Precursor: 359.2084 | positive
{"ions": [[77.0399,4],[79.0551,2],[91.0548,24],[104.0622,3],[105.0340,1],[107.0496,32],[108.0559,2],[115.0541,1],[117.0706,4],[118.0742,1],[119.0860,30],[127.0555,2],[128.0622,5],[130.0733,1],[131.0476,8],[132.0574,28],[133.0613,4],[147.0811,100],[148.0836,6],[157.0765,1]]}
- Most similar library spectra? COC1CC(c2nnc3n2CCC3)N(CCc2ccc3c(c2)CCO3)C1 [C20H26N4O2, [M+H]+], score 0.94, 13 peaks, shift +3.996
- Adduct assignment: [M+H]+
- What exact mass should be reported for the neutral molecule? 358.2005
- Formula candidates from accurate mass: C19H26N4O3 (+1.8 ppm), C17H28F2N4S (+2.4 ppm), C17H31N2O4P (-2.8 ppm), C17H33F3S2 (+9.9 ppm); 45 CHNOPSFCl formulas within 10 ppm
- Molecular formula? C19H26N4O3
- Which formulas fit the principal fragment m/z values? 147.0811 C10H11O+, 132.0574 C7H6N3+, 128.0622 C10H8+, 119.0860 C9H11+, 117.0706 C9H9+, 107.0496 C7H7O+, 91.0548 C7H7+, 77.0399 C6H5+
- Report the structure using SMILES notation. CN(C)Cc1nc(C(C)(C)NC(=O)C2CCCc3c(O)cccc32)no1
- Instrument: Bruker timsTOF Pro 2
- CE: 60 eV
- CCS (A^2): 179.3
